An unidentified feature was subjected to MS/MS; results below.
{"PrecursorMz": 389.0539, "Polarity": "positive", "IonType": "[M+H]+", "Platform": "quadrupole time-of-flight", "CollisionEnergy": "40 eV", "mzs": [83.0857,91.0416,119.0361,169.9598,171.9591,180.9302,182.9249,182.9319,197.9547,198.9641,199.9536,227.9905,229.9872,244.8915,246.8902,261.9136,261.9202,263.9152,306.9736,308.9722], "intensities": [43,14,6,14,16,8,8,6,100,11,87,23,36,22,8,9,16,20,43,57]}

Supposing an [M+H]+ ion, M works out to 389.0539 - 1.0073 = 388.0466 Da.
Elemental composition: C15H21BrN2O3S, +2.6 ppm, RDBE 6.
Proposed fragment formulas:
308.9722 C12H10BrN2OS+, loss of C3H12O2
261.9202 C7H5BrNO3S+, loss of C8H17N
244.8915 C7H2BrO3S+, loss of C8H20N2
197.9547 C7H5BrNO+, loss of C8H17NO2S
83.0857 C6H11+, loss of C9H11BrN2O3S
Annotated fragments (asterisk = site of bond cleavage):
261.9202 *NC(=O)c1ccc(Br)c(S(*)(=O)=O)c1
244.8915 *C(=O)c1ccc(Br)c(S(*)(=O)=O)c1
197.9547 *NC(=O)c1ccc(Br)c(*)c1
83.0857 *C1CCCCC1
Everything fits CN(C)S(=O)(=O)c1cc(C(=O)NC2CCCCC2)ccc1Br, a C15H21BrN2O3S molecule.
